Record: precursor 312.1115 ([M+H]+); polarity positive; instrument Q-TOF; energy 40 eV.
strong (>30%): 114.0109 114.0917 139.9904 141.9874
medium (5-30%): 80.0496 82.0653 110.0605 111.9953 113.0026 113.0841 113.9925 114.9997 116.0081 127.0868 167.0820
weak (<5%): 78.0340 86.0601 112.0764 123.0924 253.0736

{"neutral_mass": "311.1037", "candidate_formulas": "C14H18ClN3O3 (+1.8 ppm), C12H14F5N3O (-4.8 ppm), C11H18FNO8 (+8.3 ppm); 40 CHNOPSFCl formulas within 10 ppm", "formula": "C14H18ClN3O3", "precursor_ion": "C14H19ClN3O3+", "fragments": "139.9904 C6H3ClNO+, 114.0917 C6H12NO+, 114.0109 C5H5ClN+", "smiles": "CNC(=O)C1(COC)CCCN1C(=O)c1ccncc1Cl", "name": "1-(3-chloropyridine-4-carbonyl)-2-(methoxymethyl)-N-methylpyrrolidine-2-carboxamide"}
